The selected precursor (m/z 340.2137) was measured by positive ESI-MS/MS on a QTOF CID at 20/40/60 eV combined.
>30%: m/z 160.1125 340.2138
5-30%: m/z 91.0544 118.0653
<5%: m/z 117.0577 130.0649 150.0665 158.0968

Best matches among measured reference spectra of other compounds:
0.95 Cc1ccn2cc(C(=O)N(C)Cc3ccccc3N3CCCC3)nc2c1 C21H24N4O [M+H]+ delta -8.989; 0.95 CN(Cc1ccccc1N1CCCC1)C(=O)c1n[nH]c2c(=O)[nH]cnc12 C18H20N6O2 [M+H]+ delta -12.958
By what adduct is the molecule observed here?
[M+H]+
Candidate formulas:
C19H25N5O (+1.5 ppm), C15H30FNO6 (+2.1 ppm), C16H35ClNO2P (-8.8 ppm); 22 CHNOPSFCl formulas within 10 ppm
Molecular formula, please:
C19H25N5O
Calculated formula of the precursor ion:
C19H26N5O+
Enter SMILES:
CN(Cc1ccccc1N1CCCC1)C(=O)C1CCc2nncn2C1
